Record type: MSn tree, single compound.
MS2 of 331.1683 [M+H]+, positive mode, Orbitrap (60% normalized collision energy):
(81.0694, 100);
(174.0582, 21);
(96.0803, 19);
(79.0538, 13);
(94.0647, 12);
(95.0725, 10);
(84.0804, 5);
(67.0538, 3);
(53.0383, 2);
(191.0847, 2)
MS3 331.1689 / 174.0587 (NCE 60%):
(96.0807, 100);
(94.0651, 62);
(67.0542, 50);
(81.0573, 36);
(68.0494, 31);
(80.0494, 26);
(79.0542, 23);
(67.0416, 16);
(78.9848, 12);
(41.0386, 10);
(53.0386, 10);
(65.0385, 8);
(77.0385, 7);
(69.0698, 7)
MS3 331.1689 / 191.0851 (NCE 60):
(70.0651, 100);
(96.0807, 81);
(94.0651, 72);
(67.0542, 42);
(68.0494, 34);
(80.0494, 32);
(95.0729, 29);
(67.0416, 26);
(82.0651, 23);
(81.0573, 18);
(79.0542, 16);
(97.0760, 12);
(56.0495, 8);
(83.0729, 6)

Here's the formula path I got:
C15H27N2O4S+, minus C8H15NO2 gives C7H12NO2S+
C15H27N2O4S+, minus C8H12O2 gives C7H15N2O2S+
Q: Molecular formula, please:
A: C15H26N2O4S
Q: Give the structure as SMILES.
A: COC1(CNC(=O)C2CC=CCC2)CCN(S(C)(=O)=O)CC1
